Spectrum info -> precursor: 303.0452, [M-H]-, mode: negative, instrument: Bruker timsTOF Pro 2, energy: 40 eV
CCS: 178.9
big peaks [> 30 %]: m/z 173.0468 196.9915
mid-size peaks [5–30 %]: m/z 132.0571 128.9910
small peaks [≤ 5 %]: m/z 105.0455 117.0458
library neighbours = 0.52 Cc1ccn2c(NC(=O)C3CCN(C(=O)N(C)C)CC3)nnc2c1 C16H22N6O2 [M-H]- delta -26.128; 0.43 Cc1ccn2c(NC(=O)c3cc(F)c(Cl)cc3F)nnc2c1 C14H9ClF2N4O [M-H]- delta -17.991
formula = C14H10ClFN4O
groups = amide, benzene ring, pyridine, aryl fluoride, aryl chloride
smiles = Cc1ccn2c(NC(=O)c3cc(F)ccc3Cl)nnc2c1
